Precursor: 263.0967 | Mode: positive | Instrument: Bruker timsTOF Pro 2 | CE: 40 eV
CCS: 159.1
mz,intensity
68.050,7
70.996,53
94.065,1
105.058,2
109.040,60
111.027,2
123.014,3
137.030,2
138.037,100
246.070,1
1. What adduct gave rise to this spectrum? [M+H]+
2. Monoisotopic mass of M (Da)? 262.0888
3. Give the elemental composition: C12H14N4OS
4. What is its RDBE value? 8
5. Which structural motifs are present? amide; pyrazole; thiazole
6. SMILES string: n1(C)ccc(C(=O)NCc2csc(C3CC3)n2)n1
